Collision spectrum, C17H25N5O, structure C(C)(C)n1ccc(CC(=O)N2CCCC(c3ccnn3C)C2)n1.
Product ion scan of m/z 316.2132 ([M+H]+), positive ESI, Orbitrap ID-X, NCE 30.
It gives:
(70.0648, 7) (C4H8N+)
(81.0444, 4) (C4H5N2+)
(97.0757, 5)
(123.0915, 37)
(151.0864, 9)
(166.1339, 100) (C9H16N3+)
(274.1676, 6) (C14H20N5O+)
(298.2038, 4) (C17H24N5+)
(316.2146, 30) (C17H26N5O+)
